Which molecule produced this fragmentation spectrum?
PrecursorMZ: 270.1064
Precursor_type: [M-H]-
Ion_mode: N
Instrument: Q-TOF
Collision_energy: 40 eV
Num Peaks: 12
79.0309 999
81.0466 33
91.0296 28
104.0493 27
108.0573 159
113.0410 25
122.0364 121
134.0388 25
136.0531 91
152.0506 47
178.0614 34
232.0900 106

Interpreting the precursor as [M-H]- gives M = 270.1064 + 1.0073, i.e. 271.1137 Da.
Mass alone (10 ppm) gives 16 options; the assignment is C12H15F2N3O2, error +1.6 ppm, RDBE 6.
Formulas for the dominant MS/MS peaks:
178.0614 C8H8N3O2-, loss of C4H6F2
122.0364 C5H4N3O-, loss of C7H10F2O
108.0573 C5H6N3-, loss of C7H8F2O2
The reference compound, O=C(NCC1(O)CCC(F)(F)CC1)c1cnccn1, has the formula C12H15F2N3O2.
